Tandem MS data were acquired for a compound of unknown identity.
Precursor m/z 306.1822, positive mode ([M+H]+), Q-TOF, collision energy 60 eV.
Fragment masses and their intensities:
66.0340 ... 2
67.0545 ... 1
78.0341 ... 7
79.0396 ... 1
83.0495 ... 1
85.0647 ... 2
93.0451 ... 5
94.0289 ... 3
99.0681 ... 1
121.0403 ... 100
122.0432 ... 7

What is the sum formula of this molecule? C16H23N3O3
SMILES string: O=C(Nc1cccnc1)N(CC1CCCO1)CC1CCCO1
